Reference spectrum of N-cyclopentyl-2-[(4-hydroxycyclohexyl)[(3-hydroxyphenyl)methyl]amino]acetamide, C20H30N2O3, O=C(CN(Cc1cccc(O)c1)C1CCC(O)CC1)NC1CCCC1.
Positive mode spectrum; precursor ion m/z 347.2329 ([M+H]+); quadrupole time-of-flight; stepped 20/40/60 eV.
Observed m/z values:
77.039	131
79.055	65
81.070	48
86.097	30
107.050	999
136.076	118
234.149	100
249.160	202
347.234	602
Collision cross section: 191.6
